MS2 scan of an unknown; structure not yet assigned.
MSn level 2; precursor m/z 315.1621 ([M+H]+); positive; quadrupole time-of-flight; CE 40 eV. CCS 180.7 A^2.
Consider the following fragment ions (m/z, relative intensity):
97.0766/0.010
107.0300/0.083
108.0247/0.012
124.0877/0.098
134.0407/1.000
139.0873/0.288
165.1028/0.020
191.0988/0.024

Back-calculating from [M+H]+, 315.1621 - 1.0073 yields a neutral mass of 314.1548 Da.
Accurate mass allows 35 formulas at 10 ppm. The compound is C17H19FN4O (+1.7 ppm, 10 rings plus double bonds).
Interpretation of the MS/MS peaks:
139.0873 C7H11N2O+, loss of C10H9FN2
134.0407 C8H5FN+, loss of C9H15N3O
107.0300 C7H4F+, loss of C10H16N4O
Substructures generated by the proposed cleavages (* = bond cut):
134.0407 *Cc1ccc(F)c(C#N)c1
107.0300 *Cc1ccc(F)c(*)c1
Answer: C17H19FN4O, Cc1nnc(C2CCCN(Cc3ccc(F)c(C#N)c3)C2C)o1
